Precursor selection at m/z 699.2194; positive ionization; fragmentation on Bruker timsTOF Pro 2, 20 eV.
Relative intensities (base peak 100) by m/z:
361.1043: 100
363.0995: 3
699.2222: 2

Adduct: [2M+Na]+
Formula: C15H19ClN4O3
Precursor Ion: C30H38Cl2N8NaO6+
